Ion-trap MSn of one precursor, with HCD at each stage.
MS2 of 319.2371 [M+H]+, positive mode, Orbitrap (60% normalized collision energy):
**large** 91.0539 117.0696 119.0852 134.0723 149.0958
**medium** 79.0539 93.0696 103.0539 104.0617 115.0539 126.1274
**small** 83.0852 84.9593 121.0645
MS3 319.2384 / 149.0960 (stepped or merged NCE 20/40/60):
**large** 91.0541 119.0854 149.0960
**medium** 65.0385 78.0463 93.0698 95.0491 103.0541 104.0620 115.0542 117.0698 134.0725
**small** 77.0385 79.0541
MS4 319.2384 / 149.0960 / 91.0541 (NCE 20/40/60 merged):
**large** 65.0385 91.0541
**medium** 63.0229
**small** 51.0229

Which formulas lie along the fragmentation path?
C19H31N2O2+, minus C9H18N2O gives C10H13O+, minus C3H6O gives C7H7+
1. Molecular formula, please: C19H30N2O2
2. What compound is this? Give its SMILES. COc1ccc(C)cc1C(C)NC(=O)C(N)CC1CCCCC1
